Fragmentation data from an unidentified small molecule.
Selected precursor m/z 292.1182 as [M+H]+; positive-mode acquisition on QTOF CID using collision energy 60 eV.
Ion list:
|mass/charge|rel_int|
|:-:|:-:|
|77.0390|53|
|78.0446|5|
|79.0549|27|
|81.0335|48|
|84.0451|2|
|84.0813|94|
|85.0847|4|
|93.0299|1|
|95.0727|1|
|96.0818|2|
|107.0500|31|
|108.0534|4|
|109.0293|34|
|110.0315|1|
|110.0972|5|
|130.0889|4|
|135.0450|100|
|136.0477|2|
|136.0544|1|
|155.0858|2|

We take [M+H]+, so the intact neutral weighs 292.1182 - 1.0073 = 291.1109 Da.
Entry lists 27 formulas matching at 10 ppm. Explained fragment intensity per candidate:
C15H17NO5 +0.9 ppm, 94%
C8H17N7O3S -1.5 ppm, 96%
C9H18N5O4P +4.4 ppm, 96%
C8H14FN7O4 +6.2 ppm, 96%
C13H14FN5O2 -7.7 ppm, 94%
Fragment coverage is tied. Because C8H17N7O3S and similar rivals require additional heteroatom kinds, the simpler C15H17NO5 is chosen (+0.9 ppm; RDBE 8).
Sub-formulas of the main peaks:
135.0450 C8H7O2+, loss of C7H11NO3
130.0889 C6H12NO2+, loss of C9H6O3
110.0972 C7H12N+, loss of C8H6O5
109.0293 C6H5O2+, loss of C9H13NO3
107.0500 C7H7O+, loss of C8H11NO4
84.0813 C5H10N+, loss of C10H8O5; tetrahydropyridinium (piperidine type)
81.0335 C5H5O+, loss of C10H13NO4
79.0549 C6H7+, loss of C9H11NO5
77.0390 C6H5+, loss of C9H13NO5; phenyl
Pieces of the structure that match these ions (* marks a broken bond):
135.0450 *C1COc2ccccc2O1
130.0889 *N1CCCCC1C(=O)O
109.0293 *Oc1ccccc1O*
107.0500 *COc1ccccc1*
Record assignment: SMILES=O=C(O)C1CCCCN1C(=O)C1COc2ccccc2O1; formula=C15H17NO5
